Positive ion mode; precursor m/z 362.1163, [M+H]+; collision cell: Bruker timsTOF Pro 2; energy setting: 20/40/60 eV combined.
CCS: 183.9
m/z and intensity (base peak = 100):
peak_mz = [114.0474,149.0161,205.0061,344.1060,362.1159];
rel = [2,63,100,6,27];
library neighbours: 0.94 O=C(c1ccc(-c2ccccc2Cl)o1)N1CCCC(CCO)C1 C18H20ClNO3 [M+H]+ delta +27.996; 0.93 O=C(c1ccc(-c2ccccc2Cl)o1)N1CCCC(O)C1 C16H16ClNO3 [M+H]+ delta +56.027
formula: C19H20ClNO4
fragments: 344.1060 C19H19ClNO3+, 205.0061 C11H6ClO2+, 149.0161 C9H6Cl+
rdbe: 10
smiles: c1(-c2ccc(C(=O)N3CCCC(CCC(=O)O)C3)o2)ccccc1Cl
